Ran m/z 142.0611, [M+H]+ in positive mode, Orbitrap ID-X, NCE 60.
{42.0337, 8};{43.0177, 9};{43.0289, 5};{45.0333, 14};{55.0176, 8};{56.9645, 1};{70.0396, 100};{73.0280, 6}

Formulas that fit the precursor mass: C5H7N3O2 (0.0 ppm). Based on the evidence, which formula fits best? C5H7N3O2. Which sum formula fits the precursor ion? C5H8N3O2+. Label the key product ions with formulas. 70.0396 C2H4N3+; 45.0333 C2H5O+; 43.0177 C2H3O+. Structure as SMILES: O=C(O)CCn1ccnn1. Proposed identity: 3-(1H-1,2,3-triazol-1-yl)propanoic acid.
